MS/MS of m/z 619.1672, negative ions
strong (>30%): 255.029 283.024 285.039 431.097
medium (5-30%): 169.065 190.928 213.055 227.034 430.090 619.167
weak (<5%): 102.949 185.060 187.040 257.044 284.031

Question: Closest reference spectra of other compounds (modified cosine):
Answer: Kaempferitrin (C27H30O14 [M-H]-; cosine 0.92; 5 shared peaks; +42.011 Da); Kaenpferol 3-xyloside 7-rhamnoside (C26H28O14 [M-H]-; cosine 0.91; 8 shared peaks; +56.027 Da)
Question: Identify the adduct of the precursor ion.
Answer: [M-H]-
Question: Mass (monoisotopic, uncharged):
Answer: 620.1741
Question: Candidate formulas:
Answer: C29H32O15 (+0.6 ppm), C29H32ClF3N6S2 (-4.1 ppm), C27H31ClFN6O6P (+4.8 ppm); 502 CHNOPSFCl formulas within 5 ppm
Question: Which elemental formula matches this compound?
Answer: C29H32O15
Question: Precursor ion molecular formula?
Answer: C29H31O15-
Question: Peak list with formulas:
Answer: 285.039 C15H9O6-; 283.024 C15H7O6-; 255.029 C14H7O5-
Question: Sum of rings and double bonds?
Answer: 14
Question: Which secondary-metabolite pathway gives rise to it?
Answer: Shikimates and Phenylpropanoids > Flavonoids > Flavonols
Question: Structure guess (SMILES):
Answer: O(c1cc(O)c2c(=O)c(OC3OC(C)C(OC(C)=O)C(O)C3O)c(-c3ccc(O)cc3)oc2c1)C1OC(C)C(O)C(O)C1O
Question: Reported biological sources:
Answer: Epimedium sutchuenense, Dryopteris crassirhizoma
Question: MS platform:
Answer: Orbitrap ID-X
Question: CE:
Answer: NCE 20/30/60 merged
